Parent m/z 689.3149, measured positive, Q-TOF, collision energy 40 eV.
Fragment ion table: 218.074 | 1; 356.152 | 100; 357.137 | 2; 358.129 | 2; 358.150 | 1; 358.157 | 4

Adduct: [2M+Na]+
Neutral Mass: 333.1623
Formula: C16H23N5OS
Fragments: 356.152 C16H23N5NaOS+
